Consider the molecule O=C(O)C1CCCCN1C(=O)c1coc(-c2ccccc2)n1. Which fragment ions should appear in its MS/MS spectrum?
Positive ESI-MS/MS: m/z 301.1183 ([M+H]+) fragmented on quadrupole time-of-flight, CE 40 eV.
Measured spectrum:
84.081|10 [C5H10N+]
89.039|4
116.050|75 [C8H6N+]
144.045|33 [C9H6NO+]
172.040|100 [C10H6NO2+]
190.050|2 [C10H8NO3+]
255.113|4 [C15H15N2O2+]
CCS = 169.0
